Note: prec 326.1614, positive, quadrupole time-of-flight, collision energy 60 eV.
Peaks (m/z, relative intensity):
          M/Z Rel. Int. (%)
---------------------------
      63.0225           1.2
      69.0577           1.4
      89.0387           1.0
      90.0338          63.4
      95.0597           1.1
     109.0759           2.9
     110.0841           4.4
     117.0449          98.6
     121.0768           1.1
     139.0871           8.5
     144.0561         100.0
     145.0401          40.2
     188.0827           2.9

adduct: [M+H]+
formula: C17H19N5O2
smiles: Cc1n[nH]c(C)c1C1COCCN1C(=O)c1cccc2cn[nH]c12
